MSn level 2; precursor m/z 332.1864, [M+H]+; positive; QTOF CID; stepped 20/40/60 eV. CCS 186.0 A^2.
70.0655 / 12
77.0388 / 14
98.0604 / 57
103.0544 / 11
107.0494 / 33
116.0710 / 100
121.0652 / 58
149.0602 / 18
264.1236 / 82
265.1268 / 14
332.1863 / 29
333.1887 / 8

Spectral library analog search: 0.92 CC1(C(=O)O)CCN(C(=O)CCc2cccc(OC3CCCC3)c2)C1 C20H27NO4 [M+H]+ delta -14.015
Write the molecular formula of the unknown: C19H25NO4
Assign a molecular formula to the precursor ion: C19H26NO4+
Main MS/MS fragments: 264.1236 C14H18NO4+, 149.0602 C9H9O2+, 121.0652 C8H9O+, 116.0710 C5H10NO2+, 107.0494 C7H7O+, 98.0604 C5H8NO+, 77.0388 C6H5+, 70.0655 C4H8N+
What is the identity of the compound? 1-{3-[3-(cyclopentyloxy)phenyl]propanoyl}pyrrolidine-3-carboxylic acid
Molecular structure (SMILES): O=C(O)C1CCN(C(=O)CCc2cccc(OC3CCCC3)c2)C1
